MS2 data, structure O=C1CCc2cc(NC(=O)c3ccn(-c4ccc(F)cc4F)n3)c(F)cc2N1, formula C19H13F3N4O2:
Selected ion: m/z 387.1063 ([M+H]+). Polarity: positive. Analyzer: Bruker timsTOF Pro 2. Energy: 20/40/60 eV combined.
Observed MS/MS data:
m/z           Intensität    Zuordnung
-----------------------------------------
152.032       57
153.043       26
159.036       33
165.046       88            C8H6FN2O+
179.062       26
181.058       61
189.047       39
207.037       467
207.057       228           C10H8FN2O2+
325.089       26            C17H11F2N4O+
369.094       20            C19H12F3N4O+
387.108       999           C19H14F3N4O2+
Collision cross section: 199.6
